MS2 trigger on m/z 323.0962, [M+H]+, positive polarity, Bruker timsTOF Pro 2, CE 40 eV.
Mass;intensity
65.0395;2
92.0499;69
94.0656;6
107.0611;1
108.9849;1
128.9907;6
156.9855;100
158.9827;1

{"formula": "C16H16ClFN2O2", "smiles": "Clc1ccc(C(=O)N(CCOC)Cc2cccnc2)c(F)c1"}
